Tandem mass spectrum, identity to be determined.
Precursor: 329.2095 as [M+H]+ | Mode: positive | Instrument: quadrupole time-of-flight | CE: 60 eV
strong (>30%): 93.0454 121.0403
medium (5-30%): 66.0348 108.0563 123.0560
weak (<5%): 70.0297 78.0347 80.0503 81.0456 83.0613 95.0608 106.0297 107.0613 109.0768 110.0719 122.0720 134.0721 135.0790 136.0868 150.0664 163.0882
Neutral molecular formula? C17H24N6O
Can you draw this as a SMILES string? CC(C)Nc1ccc(C(=O)N2CCN(c3cnn(C)c3)CC2)cn1
